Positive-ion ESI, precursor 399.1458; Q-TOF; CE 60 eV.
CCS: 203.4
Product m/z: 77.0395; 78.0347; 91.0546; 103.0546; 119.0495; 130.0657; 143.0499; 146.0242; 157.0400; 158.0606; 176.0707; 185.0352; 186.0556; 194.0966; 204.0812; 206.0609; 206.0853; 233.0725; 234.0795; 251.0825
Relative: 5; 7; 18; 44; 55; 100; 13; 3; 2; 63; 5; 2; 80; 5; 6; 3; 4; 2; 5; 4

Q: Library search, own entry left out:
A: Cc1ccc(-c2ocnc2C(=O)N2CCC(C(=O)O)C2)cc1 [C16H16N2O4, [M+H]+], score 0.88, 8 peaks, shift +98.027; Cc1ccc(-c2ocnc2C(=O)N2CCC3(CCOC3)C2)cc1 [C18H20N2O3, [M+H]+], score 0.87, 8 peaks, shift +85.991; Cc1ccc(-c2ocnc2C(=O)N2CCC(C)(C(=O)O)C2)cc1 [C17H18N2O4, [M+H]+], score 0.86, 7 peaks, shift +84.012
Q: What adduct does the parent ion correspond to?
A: [M+H]+
Q: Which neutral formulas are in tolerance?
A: C23H18N4O3 (+1.6 ppm), C19H23FO8 (+2.1 ppm), C14H26N2O9S (+6.6 ppm); 153 CHNOPSFCl formulas within 10 ppm
Q: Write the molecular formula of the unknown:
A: C23H18N4O3
Q: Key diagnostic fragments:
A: 77.0395 = phenyl
Q: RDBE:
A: 17
Q: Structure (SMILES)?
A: Cc1ccc(-c2ocnc2C(=O)Nc2cccc(C(=O)Nc3ccccn3)c2)cc1
